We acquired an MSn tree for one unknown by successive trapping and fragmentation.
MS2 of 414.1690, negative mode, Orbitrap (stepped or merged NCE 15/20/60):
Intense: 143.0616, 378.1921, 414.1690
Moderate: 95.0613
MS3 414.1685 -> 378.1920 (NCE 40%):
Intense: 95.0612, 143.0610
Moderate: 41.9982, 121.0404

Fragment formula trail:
C21H25ClN5O2- -(ClH)-> C21H24N5O2-
Adduct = [M+Cl]-
Formula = C21H25N5O2
Smiles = Cc1cc(CC(=O)NC2CC(Cn3ccnc3-c3ccccc3)CC2O)n[nH]1
